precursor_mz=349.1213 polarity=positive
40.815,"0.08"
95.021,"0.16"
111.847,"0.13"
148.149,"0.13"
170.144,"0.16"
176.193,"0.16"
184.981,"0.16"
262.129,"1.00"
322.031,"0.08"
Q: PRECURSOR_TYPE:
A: [M+H]+
Q: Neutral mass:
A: 348.1144
Q: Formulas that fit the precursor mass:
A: C9H24N4O6S2 (+0.9 ppm), C17H20N2O4S (-1.0 ppm), C10H20N8O2S2 (-3.0 ppm), C14H18F6O3 (-5.7 ppm), C15H23ClFN2O2P (-8.5 ppm); 93 CHNOPSFCl formulas within 10 ppm
Q: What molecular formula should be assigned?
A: C17H20N2O4S
Q: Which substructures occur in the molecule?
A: amide, sulfone, benzene ring, pyridine
Q: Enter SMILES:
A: Cn1ccc(CS(=O)(=O)CC(=O)NCCc2ccccc2)cc1=O
Q: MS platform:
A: Bruker timsTOF Pro 2
Q: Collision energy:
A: 40 eV
Q: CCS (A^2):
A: 200.0
